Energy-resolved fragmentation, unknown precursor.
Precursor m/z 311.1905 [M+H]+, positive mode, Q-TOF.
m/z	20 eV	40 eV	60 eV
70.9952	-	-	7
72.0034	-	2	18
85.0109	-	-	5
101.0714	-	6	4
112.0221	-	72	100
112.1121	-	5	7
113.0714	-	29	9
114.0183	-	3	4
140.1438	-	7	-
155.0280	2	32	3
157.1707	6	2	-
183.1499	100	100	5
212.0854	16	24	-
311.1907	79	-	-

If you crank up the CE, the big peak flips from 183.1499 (C10H19N2O+) to 112.0221 (C5H6NS+).
1. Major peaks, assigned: 212.0854 C9H14N3OS+; 183.1499 C10H19N2O+; 155.0280 C6H7N2OS+; 113.0714 C5H9N2O+; 112.0221 C5H6NS+
2. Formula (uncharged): C15H26N4OS
3. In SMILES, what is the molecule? N(CCCN1CCCCC1C)C(=O)NCc1nc(C)cs1
